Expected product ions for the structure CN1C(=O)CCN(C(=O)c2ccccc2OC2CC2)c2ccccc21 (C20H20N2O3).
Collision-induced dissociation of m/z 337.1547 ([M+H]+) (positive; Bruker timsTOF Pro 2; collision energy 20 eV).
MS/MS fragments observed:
161.0601:100 117.0702:32 217.1338:21 133.0652:18 177.1026:13 133.0289:12 337.1557:12 115.0546:11
Collision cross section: 177.4
